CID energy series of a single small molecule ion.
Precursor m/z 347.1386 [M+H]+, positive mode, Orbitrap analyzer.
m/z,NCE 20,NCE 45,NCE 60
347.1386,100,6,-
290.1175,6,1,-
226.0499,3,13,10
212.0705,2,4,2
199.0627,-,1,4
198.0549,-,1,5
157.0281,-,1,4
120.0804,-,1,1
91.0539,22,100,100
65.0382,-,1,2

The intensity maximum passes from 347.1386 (C21H19N2O3+) at low energy to 91.0539 (C7H7+) at high energy.
1. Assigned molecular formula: C21H18N2O3
2. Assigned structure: CN(Cc1ccccc1)C(=O)c1cc2c(=O)oc3ccccc3c2n1C
3. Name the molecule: N-BENZYL-N,1-DIMETHYL-4-OXO-1H,4H-CHROMENO[4,3-B]PYRROLE-2-CARBOXAMIDE
